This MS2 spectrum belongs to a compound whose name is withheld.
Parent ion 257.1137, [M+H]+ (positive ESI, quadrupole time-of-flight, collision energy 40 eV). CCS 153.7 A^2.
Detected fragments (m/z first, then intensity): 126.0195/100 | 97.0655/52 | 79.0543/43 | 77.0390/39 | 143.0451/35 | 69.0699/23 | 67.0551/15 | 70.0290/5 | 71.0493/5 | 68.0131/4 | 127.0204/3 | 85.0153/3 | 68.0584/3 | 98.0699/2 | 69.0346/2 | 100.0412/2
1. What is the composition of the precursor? C11H17N2O5+
2. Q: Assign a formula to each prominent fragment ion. 143.0451 C5H7N2O3+, 126.0195 C5H4NO3+, 97.0655 C6H9O+, 79.0543 C6H7+, 77.0390 C6H5+
3. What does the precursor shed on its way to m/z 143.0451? C6H10O2
4. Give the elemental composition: C11H16N2O5
5. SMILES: COc1cc(C(=O)NC2(CCO)CCOC2)on1
6. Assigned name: N-[3-(2-hydroxyethyl)oxolan-3-yl]-3-methoxy-1,2-oxazole-5-carboxamide
